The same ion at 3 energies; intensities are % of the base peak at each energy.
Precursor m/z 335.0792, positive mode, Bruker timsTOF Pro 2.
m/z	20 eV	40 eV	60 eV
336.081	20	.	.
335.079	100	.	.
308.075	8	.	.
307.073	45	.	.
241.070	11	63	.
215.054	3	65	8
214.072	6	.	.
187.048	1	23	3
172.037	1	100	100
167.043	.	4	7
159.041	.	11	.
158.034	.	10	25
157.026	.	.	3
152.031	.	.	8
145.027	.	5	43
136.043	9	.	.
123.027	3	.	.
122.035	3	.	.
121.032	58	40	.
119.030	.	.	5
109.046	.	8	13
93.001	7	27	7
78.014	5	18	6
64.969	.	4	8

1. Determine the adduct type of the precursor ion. [M+H]+
2. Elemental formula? C12H13F3N4O2S
3. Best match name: 2-[2-(ethanesulfonyl)ethyl]-5-[3-(trifluoromethyl)phenyl]-2H-1,2,3,4-tetrazole
4. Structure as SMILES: c1c(-c2nnn(CCS(=O)(=O)CC)n2)cccc1C(F)(F)F
